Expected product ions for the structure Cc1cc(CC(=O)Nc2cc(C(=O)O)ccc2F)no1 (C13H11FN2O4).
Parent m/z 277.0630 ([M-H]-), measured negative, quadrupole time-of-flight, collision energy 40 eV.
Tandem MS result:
# M/Z|Height
131.035|3
118.032|3
118.028|4
110.044|4
110.040|9
96.046|100
94.030|3
81.023|73
